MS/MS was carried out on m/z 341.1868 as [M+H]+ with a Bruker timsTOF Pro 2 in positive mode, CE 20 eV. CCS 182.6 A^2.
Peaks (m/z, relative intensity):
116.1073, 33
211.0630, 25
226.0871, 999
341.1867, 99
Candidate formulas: C11H26FN6O3P (+2.1 ppm), C20H24N2O3 (+2.4 ppm), C17H25F5O (-8.9 ppm); 41 CHNOPSFCl formulas within 10 ppm. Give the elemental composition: C20H24N2O3. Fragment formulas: 226.0871 C14H12NO2+, 116.1073 C6H14NO+. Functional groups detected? amide, alcohol, methoxy, aniline nitrogen, benzene ring, pyrrolidine. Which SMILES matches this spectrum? CC1CN(C(=O)c2ccccc2Nc2ccccc2OC)CC1CO.
